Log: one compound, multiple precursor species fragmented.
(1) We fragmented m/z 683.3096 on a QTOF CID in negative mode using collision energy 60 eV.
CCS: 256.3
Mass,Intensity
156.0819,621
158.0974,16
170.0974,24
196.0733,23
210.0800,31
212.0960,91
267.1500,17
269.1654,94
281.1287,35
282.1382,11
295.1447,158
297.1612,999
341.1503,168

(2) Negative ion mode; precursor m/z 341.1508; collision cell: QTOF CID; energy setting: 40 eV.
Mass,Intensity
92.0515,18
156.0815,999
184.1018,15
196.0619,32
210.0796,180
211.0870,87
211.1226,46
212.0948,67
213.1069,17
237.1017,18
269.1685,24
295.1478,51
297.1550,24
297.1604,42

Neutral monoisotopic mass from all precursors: 342.1584 from 683.3096 as [2M-H]-; 342.1581 from 341.1508 as [M-H]-.
- MolecularFormula: C19H22N2O4
- Can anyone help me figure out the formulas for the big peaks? from the [M-H]- precursor, 295.1478 C18H19N2O2-, 156.0815 C11H10N-
- Give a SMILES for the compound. Cc1ccc2nc(C)c(C(=O)N(CC(=O)O)C3CCOCC3)cc2c1
